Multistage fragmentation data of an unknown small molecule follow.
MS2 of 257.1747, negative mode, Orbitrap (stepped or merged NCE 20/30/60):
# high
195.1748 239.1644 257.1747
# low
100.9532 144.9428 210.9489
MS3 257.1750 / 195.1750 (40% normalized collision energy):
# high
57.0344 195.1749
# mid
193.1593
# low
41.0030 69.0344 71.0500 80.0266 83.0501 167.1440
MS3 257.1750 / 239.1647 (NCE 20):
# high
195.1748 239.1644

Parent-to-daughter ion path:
C14H25O4-, minus CH2O3 gives C13H23O-
C14H25O4-, minus H2O gives C14H23O3-
- Ion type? [M-H]-
- Molecular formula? C14H26O4
- Chemical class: Lipids and lipid-like molecules > Fatty Acyls > Fatty acids and conjugates
- Enter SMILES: O=C(O)CCCCCCCCCCCCC(=O)O
- Compound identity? Tetradecanedioic acid
- Where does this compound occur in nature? Pinus radiata, Arabidopsis thaliana
